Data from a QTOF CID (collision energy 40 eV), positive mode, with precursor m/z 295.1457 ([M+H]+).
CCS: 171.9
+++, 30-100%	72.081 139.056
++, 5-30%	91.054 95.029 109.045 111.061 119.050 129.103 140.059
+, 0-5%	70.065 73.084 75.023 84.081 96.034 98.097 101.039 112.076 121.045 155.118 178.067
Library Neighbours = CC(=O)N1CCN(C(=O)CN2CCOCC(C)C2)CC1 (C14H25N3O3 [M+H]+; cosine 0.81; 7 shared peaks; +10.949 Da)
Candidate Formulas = C16H23O3P (-0.2 ppm), C15H19FN2O3 (+1.5 ppm), C10H20ClFN6O (+4.4 ppm), C23H18 (-8.3 ppm); 26 CHNOPSFCl formulas within 10 ppm
Formula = C15H19FN2O3
Fragments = 139.056 C8H8FO+; 111.061 C7H8F+; 72.081 C4H10N+
Diagnostic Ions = 109.045 = fluorobenzyl; 70.065 = pyrrolinium (proline/pyrrolidine immonium)
Rdbe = 7
Name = 2-(3-fluorophenoxy)-N-[2-oxo-2-(pyrrolidin-1-yl)ethyl]propanamide
Smiles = CC(Oc1cccc(F)c1)C(=O)NCC(=O)N1CCCC1
